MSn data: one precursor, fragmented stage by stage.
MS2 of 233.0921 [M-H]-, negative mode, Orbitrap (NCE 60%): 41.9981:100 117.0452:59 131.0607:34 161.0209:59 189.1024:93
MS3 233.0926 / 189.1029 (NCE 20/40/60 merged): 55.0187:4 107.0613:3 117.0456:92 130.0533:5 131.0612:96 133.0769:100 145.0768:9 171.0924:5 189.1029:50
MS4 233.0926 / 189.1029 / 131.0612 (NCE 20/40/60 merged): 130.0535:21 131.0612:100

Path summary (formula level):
C12H13N2O3-, minus CO2 gives C11H13N2O-, minus C3H6O gives C8H7N2-
formula	C12H14N2O3
smiles	CC1Nc2ccc(C(=O)O)cc2NC(=O)C1C
